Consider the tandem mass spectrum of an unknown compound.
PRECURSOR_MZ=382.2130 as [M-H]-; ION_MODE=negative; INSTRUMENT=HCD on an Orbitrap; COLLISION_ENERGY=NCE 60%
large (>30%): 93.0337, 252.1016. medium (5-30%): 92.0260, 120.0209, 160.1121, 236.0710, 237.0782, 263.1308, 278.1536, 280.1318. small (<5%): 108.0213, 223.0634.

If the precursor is [M-H]-, then M = 382.2130 + 1.0073 = 383.2203 Da.
Exam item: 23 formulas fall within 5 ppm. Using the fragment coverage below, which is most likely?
C17H30ClN7O +0.6 ppm, 97%
C22H29N3O3 -1.6 ppm, 100%
C15H26FN9O2 +2.4 ppm, 97%
Preferred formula C22H29N3O3 -- -1.6 ppm, RDBE 10, strongest fragment support.
Interpretation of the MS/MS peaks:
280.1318 C18H18NO2-, loss of C4H10N2O
278.1536 C19H20NO-, loss of C3H8N2O2
252.1016 C16H14NO2-, loss of C6H14N2O
160.1121 C11H14N-, loss of C11H14N2O3
93.0337 C6H5O-, loss of C16H23N3O2
Note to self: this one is CC(Oc1ccc(C(=O)Nc2c(C(C)C)cccc2C(C)C)cc1)C(=O)NN, C22H29N3O3.
